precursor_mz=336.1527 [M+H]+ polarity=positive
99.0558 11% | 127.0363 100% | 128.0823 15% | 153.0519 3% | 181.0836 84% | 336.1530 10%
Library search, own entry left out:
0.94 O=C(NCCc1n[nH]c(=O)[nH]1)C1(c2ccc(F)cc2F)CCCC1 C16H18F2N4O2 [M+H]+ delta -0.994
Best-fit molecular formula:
C17H19F2N3O2
What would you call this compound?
1-(3,5-difluorophenyl)-N-[(5-ethyl-1,3,4-oxadiazol-2-yl)methyl]cyclopentane-1-carboxamide
Proposed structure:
CCc1nnc(CNC(=O)C2(c3cc(F)cc(F)c3)CCCC2)o1
Instrument:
Bruker timsTOF Pro 2
Collision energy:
stepped 20/40/60 eV
CCS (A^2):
179.9
